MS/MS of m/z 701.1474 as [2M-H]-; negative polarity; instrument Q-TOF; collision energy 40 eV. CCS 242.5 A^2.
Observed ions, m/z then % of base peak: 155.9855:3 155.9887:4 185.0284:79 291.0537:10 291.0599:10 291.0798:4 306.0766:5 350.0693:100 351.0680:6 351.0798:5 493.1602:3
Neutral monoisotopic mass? 351.0777. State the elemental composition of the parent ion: C32H33N2O12S2-. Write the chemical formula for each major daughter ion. 350.0693 C16H16NO6S-, 185.0284 C8H9O3S-, 155.9887 C6H4O3S-. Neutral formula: C16H17NO6S. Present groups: carboxylic acid, aniline nitrogen, sulfonamide, benzene ring. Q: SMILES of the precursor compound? CCOc1ccc(S(=O)(=O)Nc2ccc(OCC(=O)O)cc2)cc1. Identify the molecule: 2-[4-(4-ethoxybenzenesulfonamido)phenoxy]acetic acid.
